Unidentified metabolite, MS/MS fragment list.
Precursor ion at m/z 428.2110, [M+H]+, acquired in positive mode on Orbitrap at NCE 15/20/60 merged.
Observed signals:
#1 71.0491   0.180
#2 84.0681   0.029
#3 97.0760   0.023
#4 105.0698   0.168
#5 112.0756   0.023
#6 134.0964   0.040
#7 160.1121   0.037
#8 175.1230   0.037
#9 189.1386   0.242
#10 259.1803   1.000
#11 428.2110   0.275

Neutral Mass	427.2042
Precursor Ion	C22H30N5O2S+
Fragments	259.1803 C16H23N2O+; 189.1386 C12H17N2+; 175.1230 C11H15N2+; 160.1121 C11H14N+; 134.0964 C9H12N+; 105.0698 C8H9+; 71.0491 C4H7O+
Formula	C22H29N5O2S
Rdbe	11
Groups	amide; tertiary amine; thioether; benzene ring; piperazine
Smiles	CC(=O)Nc1ccc(SCCCC(=O)N2CCN(CCc3ccccc3)CC2)nn1
